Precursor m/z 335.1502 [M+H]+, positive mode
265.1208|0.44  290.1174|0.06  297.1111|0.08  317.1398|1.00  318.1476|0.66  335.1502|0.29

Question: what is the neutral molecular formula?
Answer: C19H18N4O2
Question: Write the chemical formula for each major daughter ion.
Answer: 318.1476 C19H18N4O+, 317.1398 C19H17N4O+
Question: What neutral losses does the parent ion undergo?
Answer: H2O (water) to 317.1398
Question: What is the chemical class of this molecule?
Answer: Indanes
Question: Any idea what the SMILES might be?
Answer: OCCn1cc(-c2ccc3c(c2)CCC3=NO)c(-c2ccncc2)n1
Question: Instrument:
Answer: Orbitrap ID-X
Question: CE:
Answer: NCE 45
